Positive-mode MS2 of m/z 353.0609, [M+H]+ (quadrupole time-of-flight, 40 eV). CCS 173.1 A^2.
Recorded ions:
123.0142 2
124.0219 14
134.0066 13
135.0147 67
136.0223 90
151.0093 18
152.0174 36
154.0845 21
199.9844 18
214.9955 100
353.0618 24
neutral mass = 352.0527
precursor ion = C13H16F3N2O2S2+
fragments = 199.9844 C7H6NO2S2+, 154.0845 C6H11F3N+
formula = C13H15F3N2O2S2
rdbe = 6
smiles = CCC(CNS(=O)(=O)c1cnc2ccsc2c1)CC(F)(F)F
name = N-(2-ethyl-4,4,4-trifluorobutyl)thieno[3,2-b]pyridine-6-sulfonamide
